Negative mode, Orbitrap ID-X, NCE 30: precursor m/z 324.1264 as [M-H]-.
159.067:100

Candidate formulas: C10H24N5O3PS (-0.2 ppm), C17H16FN5O (-0.7 ppm), C16H20FNO5 (+3.5 ppm); 20 CHNOPSFCl formulas within 5 ppm
Elemental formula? C17H16FN5O
Assign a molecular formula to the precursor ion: C17H15FN5O-
Which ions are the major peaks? 159.067 C8H7N4-
functional_groups: amide; benzene ring; aryl fluoride
Any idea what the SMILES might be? O=C(NCCc1ccc(F)cc1)c1ccc2nnc(C3CC3)n2n1
